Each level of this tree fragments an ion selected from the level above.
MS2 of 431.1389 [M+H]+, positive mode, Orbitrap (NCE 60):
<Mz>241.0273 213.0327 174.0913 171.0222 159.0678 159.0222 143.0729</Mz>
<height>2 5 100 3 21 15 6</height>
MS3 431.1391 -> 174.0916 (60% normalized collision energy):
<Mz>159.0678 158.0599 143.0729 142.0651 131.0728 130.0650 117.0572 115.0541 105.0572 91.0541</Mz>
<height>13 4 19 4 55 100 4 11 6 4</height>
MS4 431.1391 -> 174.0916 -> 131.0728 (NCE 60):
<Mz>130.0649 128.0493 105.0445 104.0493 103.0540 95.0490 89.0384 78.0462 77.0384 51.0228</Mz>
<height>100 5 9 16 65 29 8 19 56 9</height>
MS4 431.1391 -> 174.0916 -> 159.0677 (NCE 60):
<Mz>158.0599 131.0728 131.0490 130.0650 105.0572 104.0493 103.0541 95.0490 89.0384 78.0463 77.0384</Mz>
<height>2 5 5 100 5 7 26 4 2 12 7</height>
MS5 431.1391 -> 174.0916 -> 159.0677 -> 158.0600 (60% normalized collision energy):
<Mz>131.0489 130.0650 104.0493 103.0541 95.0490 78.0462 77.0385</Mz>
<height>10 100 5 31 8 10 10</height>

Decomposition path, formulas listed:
C20H23N4O5S+ -(C9H11N3O4S)-> C11H12NO+ -(C2H3O)-> C9H9N+
C20H23N4O5S+ -(C9H11N3O4S)-> C11H12NO+ -(CH3)-> C10H9NO+ -(H)-> C10H8NO+
Question: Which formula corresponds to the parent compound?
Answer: C20H22N4O5S
Question: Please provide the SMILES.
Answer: COc1ccc2[nH]cc(CCNC(=O)c3sc(NC(=O)CCC(=O)O)nc3C)c2c1
Question: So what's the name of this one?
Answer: EiM08-26631
